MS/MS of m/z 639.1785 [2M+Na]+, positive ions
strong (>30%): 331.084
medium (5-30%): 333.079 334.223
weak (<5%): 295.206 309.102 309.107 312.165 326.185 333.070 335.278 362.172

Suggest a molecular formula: C13H16N4O3S
Instrument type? Bruker timsTOF Pro 2
CE: 20 eV
Collision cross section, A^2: 243.1
